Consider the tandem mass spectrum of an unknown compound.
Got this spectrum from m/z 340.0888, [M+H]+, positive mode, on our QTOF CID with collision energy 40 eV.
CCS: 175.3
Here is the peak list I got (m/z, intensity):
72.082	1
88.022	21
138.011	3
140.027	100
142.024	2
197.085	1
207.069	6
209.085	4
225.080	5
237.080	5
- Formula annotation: C15H18ClN3O2S
- Structure, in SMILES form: CN(C(=O)C1CSCN1)C1CCN(c2ccccc2Cl)C1=O
